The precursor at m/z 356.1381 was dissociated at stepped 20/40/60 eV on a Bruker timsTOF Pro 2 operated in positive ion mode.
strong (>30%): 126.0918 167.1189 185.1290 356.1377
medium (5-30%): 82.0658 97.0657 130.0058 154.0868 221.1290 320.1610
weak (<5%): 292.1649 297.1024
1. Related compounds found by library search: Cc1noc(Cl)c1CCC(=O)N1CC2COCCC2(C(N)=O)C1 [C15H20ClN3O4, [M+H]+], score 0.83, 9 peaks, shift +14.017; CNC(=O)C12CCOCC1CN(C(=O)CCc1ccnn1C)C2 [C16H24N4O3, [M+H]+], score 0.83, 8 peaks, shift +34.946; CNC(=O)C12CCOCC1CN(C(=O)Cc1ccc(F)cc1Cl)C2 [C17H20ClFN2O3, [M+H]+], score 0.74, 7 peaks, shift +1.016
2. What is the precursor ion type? [M+H]+
3. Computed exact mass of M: 355.1299
4. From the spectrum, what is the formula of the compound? C16H22ClN3O4
5. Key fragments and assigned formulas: 185.1290 C9H17N2O2+, 167.1189 C9H15N2O+, 126.0918 C7H12NO+
6. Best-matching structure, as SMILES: CNC(=O)C12CCOCC1CN(C(=O)CCc1c(C)noc1Cl)C2
